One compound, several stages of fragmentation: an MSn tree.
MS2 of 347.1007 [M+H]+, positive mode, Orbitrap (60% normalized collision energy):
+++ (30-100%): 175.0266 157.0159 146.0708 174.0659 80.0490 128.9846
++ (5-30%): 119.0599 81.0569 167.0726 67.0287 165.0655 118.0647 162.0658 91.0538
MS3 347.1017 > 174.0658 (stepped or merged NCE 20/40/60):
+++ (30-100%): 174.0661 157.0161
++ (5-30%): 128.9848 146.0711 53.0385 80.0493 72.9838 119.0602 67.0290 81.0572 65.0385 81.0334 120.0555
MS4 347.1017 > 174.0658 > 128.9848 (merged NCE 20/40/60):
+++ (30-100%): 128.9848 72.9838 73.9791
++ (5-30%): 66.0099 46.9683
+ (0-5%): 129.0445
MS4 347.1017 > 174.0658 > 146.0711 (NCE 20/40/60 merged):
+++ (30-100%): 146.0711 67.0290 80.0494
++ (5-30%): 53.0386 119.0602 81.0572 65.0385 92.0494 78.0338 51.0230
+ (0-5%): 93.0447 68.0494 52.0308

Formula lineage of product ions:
C15H16ClN6O2+ -(C6H8ClN3O)-> C9H8N3O+ -(CO)-> C8H8N3+
1. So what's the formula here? C15H15ClN6O2
2. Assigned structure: CCn1cc(Cl)c(C(=O)N2CCc3nc4cc[nH]n4c(=O)c3C2)n1
